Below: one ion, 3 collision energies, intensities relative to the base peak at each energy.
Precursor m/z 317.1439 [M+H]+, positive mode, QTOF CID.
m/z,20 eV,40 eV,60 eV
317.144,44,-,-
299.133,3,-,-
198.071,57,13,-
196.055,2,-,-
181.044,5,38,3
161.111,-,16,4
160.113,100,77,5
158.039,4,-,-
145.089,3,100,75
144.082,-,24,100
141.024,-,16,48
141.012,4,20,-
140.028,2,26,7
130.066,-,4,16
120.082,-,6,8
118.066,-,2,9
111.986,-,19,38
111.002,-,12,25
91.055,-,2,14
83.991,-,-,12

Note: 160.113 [C11H14N+] is the top peak at low CE, replaced by 144.082 [C10H10N+] once the energy is high.
- What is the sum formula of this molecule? C16H20N4OS
- Structure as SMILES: CC1CN(C)c2ccccc2CN1C(=O)c1csc(CN)n1
